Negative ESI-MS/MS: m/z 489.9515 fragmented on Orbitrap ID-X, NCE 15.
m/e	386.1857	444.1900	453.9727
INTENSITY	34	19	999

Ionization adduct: [M+Cl]-. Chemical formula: C16H11Cl3F3N3O3. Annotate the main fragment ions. 453.9727 C16H10Cl3F3N3O3-. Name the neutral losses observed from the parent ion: ClH (hydrogen chloride) to 453.9727. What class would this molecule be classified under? Pyrazoles. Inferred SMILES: CCOC(=O)c1cnn(-c2ccc(NC(=O)C(Cl)=C(Cl)Cl)cc2)c1C(F)(F)F. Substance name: Pyr3.
